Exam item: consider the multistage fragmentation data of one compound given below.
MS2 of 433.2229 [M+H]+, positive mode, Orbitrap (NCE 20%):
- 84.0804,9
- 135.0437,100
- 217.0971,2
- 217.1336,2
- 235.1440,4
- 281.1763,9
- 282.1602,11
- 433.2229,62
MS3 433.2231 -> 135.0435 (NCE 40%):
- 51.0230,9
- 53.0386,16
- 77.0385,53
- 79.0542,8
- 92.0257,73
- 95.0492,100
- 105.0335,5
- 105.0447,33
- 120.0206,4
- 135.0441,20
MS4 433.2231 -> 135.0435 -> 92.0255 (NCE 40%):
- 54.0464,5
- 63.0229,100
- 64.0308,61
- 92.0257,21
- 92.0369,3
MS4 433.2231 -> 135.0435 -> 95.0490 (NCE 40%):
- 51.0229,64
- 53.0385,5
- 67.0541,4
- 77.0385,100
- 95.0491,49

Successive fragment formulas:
C25H29N4O3+ -(C17H22N4O)-> C8H7O2+ -(C2H3O)-> C6H4O+
C25H29N4O3+ -(C17H22N4O)-> C8H7O2+ -(C2O)-> C6H7O+
Formula	C25H28N4O3
Smiles	COc1ccccc1C(=O)NC1CCN(C(=O)c2cc(-c3ccc(C)cc3C)n[nH]2)CC1
